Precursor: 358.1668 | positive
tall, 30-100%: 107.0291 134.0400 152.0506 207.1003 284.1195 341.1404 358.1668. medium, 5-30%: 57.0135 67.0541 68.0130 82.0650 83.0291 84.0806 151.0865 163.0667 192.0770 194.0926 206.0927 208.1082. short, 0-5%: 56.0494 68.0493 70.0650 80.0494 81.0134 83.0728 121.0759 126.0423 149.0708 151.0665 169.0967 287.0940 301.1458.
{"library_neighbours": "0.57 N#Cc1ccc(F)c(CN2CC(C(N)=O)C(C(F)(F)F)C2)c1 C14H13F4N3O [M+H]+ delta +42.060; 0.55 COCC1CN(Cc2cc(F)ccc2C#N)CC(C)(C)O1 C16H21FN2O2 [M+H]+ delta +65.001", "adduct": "[M+H]+", "candidate_formulas": "C10H21F6N5O2 (-1.2 ppm), C18H20FN5O2 (-1.6 ppm), C13H20F5N5O (+2.0 ppm), C21H27NS2 (+2.9 ppm), C19H24N3O2P (-3.1 ppm); 28 CHNOPSFCl formulas within 5 ppm", "formula": "C18H20FN5O2", "fragments": "341.1404 C18H18FN4O2+; 284.1195 C16H15FN3O+; 134.0400 C8H5FN+", "neutral_losses": "H3N (ammonia) to 341.1404", "diagnostic_ions": "84.0806 = tetrahydropyridinium (piperidine type)", "groups": "primary amine, nitrile, benzene ring, piperidine, pyrimidine, aryl fluoride", "name": "Trelagliptin", "smiles": "Cn1c(=O)cc(N2CCCC(N)C2)n(Cc2cc(F)ccc2C#N)c1=O", "instrument": "Orbitrap ID-X, MSn scans merged into one pseudo-MS2", "collision_energy": "NCE 20/30/40/60 merged"}
